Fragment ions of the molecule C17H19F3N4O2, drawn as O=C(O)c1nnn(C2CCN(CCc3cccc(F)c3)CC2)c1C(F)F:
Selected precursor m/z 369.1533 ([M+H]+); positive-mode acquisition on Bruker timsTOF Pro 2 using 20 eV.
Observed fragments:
Big peaks [over 30%]: 206.1345 / 325.1638 [C16H20F3N4+]. Mid-size peaks [5 to 30%]: 123.0612 / 152.0879 / 178.1031 [C11H13FN+] / 202.1032 / 297.1578 / 369.1542 [C17H20F3N4O2+].
Collision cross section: 180.4
